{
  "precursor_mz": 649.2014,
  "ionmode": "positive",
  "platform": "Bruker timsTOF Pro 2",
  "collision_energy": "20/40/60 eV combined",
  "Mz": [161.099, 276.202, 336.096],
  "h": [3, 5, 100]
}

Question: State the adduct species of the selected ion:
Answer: [2M+Na]+
Question: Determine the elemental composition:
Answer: C16H15N3O4
Question: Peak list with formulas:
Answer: 336.096 C16H15N3NaO4+
Question: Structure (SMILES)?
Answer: COC(=O)c1ccc(C(=O)N2CCc3nc[nH]c(=O)c3C2)cc1
